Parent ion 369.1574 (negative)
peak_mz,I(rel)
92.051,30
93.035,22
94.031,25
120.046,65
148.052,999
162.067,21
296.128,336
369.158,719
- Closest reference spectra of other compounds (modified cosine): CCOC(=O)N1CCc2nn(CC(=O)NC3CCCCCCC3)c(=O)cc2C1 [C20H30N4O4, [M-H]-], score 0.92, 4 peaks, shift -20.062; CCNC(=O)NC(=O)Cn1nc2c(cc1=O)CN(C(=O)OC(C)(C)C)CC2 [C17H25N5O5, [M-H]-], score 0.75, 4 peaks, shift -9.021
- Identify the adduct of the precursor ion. [M-H]-
- Give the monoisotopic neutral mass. 370.1641
- Based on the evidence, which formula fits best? C19H22N4O4
- Which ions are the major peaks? 148.052 C7H6N3O-; 120.046 C7H6NO-
- Which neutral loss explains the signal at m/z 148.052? C12H15NO3
- What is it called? ethyl 2-[(benzylcarbamoyl)methyl]-3-oxo-2H,3H,5H,6H,7H,8H-pyrido[4,3-c]pyridazine-6-carboxylate
- Propose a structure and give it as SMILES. CCOC(=O)N1CCc2nn(CC(=O)NCc3ccccc3)c(=O)cc2C1
- Instrument: Bruker timsTOF Pro 2
- CE: stepped 20/40/60 eV
- Collision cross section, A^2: 196.5
